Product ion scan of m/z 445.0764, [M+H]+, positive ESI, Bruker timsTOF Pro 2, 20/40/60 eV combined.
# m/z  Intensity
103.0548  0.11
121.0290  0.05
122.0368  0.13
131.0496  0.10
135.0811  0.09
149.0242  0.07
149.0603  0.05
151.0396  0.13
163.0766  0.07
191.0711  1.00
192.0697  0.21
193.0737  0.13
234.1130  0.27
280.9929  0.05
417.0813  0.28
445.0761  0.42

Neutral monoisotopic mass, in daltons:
444.0685
Annotated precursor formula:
C21H22BrN2O4+
What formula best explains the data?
C21H21BrN2O4
Functional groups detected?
amide; lactam; methoxy; benzene ring; piperazine; aryl bromide
Structure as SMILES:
C=CCOc1ccc(C(=O)N2CCNC(=O)C2c2ccc(Br)cc2)cc1OC
